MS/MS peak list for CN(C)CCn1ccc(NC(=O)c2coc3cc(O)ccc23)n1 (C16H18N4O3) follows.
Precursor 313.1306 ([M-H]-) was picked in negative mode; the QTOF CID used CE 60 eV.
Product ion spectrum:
Major [>30%]: 133.029 105.035 89.040 77.040
Moderate [5-30%]: 184.052 146.024 118.030 108.021 91.019
Minor [<5%]: 132.021 118.040 65.003
Ion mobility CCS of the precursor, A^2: 188.2
